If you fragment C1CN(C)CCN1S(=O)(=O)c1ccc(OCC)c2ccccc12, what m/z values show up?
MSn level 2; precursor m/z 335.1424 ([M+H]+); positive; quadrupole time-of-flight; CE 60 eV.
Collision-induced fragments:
70.065 [2](C4H8N+) 77.038 [5](C6H5+) 89.038 [3] 99.092 [3](C5H11N2+) 103.054 [22] 105.034 [16] 115.055 [100](C9H7+) 131.050 [37] 143.050 [64](C10H7O+) 159.045 [43] 171.082 [3](C12H11O+)
Ion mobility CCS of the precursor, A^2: 179.9
